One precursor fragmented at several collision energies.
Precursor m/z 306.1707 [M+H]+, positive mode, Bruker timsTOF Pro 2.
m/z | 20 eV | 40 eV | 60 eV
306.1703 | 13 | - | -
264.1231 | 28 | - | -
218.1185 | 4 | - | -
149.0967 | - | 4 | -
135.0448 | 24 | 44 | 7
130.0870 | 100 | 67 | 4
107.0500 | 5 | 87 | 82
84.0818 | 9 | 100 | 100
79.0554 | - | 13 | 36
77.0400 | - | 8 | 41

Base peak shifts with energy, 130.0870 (C6H12NO2+) first, then 84.0818 (C5H10N+) at the top of the ramp.
formula	C17H23NO4
smiles	CC(C)Oc1ccccc1CC(=O)N1CCCCC1C(=O)O
